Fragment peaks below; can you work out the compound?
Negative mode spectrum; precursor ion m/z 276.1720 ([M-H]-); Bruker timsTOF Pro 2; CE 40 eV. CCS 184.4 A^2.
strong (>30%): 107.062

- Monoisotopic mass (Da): 277.1790
- Assign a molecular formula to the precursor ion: C15H22N3O2-
- Assign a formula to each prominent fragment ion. 107.062 C6H7N2-
- Propose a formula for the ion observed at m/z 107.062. C6H7N2-
- The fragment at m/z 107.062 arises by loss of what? C9H15NO2
- Determine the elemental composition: C15H23N3O2
- Note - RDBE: 6
- Notes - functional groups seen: urea, pyridine
- Identify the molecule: 1-(2-methylpyridin-4-yl)-3-(2,2,5,5-tetramethyloxolan-3-yl)urea
- In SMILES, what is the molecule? Cc1cc(NC(=O)NC2CC(C)(C)OC2(C)C)ccn1
